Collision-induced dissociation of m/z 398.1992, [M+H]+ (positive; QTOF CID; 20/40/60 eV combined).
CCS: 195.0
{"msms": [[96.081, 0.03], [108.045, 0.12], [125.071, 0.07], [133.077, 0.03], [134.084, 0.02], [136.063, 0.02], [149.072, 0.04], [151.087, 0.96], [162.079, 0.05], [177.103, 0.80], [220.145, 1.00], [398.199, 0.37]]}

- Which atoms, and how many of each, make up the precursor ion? C21H25FN5O2+
- Loss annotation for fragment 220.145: C9H7FN2O
- Predicted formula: C21H24FN5O2
- What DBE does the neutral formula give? 12
- Which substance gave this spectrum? 1-{1-[3-(4-fluoro-3-methylphenyl)-1,2,4-oxadiazol-5-yl]ethyl}-4-(4-methoxypyridin-2-yl)piperazine
- Structure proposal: COc1ccnc(N2CCN(C(C)c3nc(-c4ccc(F)c(C)c4)no3)CC2)c1
